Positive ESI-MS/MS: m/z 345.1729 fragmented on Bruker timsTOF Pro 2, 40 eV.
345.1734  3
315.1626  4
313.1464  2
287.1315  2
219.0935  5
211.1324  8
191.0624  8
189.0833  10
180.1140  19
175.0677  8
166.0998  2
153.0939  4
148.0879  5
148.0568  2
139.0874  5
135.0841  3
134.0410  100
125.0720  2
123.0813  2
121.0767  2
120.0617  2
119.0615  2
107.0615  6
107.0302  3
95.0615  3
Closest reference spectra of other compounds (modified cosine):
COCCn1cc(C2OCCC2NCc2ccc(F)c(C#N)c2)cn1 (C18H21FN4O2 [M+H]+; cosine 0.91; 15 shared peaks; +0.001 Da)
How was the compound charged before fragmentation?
[M+H]+
Elemental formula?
C18H21FN4O2
What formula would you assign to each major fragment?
219.0935 C12H12FN2O+; 191.0624 C10H8FN2O+; 189.0833 C11H10FN2+; 175.0677 C10H8FN2+; 134.0410 C8H5FN+
Detected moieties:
methoxy; secondary amine; nitrile; benzene ring; pyrazole; aryl fluoride
Report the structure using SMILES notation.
COCCn1cc(C2OCCC2NCc2cccc(C#N)c2F)cn1
